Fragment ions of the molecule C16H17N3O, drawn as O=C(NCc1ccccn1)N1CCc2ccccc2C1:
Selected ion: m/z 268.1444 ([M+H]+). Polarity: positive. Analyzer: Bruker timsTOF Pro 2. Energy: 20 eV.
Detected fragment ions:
> 30 % | 134.097 [C9H12N+], 135.056 [C7H7N2O+]
5–30 % | 92.050 [C6H6N+]
≤ 5 % | 160.076 [C10H10NO+]
CCS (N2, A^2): 163.8
